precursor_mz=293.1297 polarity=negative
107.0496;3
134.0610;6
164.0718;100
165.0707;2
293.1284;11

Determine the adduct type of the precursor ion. [M-H]-. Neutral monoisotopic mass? 294.1368. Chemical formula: C18H18N2O2. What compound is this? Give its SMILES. c1cc(CN(C)C(=O)c2cccc(CO)c2)c2cc[nH]c2c1. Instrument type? Bruker timsTOF Pro 2. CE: 20 eV. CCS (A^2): 184.9.
